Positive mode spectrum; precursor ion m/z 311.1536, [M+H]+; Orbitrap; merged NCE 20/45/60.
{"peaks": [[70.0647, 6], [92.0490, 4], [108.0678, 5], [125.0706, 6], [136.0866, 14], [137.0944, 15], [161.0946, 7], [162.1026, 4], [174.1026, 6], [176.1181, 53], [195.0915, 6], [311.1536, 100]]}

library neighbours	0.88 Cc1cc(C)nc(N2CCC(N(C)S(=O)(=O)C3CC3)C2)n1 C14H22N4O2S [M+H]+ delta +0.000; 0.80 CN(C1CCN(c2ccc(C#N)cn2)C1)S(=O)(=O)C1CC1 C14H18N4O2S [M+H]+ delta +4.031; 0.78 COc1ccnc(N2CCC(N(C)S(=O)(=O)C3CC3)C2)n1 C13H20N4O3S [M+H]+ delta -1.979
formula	C22H18N2
smiles	c1cccc(C2=NN(c3ccccc3)C3c4ccccc4CC23)c1
name	1,3-diphenyl-1,3a,4,8b-tetrahydroindeno[1,2-c]pyrazole
